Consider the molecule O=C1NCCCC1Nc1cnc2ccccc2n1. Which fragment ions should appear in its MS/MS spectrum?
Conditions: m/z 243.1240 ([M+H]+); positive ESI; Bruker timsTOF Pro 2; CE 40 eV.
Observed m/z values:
#mz | Intensity | annotation
70.065 | 0.95 | C4H8N+
102.034 | 0.11 | 
118.053 | 0.06 | 
119.061 | 0.07 | 
129.045 | 0.65 | C8H5N2+
145.064 | 0.09 | 
146.072 | 1.00 | C8H8N3+
170.072 | 0.10 | C10H8N3+
183.080 | 0.05 | 
198.066 | 0.07 | C11H8N3O+
198.103 | 0.13 | C12H12N3+
226.097 | 0.10 | C13H12N3O+
CCS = 151.9
